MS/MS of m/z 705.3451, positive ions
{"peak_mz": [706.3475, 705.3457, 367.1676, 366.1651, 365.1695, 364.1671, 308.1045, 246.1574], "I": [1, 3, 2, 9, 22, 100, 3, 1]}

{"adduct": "[2M+Na]+", "formula": "C16H27N3O3S", "rdbe": "5", "name": "1-tert-butyl-N-(1,1-dioxo-1lambda6-thiolan-3-yl)-N-methyl-5-(propan-2-yl)-1H-pyrazole-3-carboxamide", "smiles": "CC(C)c1cc(C(=O)N(C)C2CCS(=O)(=O)C2)nn1C(C)(C)C", "instrument": "Bruker timsTOF Pro 2", "collision_energy": "20/40/60 eV combined", "ccs": "267.6"}
